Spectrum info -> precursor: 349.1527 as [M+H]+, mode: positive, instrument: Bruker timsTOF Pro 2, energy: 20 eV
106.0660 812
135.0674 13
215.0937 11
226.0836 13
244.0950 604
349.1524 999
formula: C17H16N8O
fragments: 244.0950 C10H10N7O+, 106.0660 C7H8N+
rdbe: 14
smiles: c1cc(NC(=O)c2nc3nccc(C)n3n2)nn1CCc1ccccn1
name: 7-methyl-N-{1-[2-(pyridin-2-yl)ethyl]-1H-pyrazol-3-yl}-[1,2,4]triazolo[1,5-a]pyrimidine-2-carboxamide
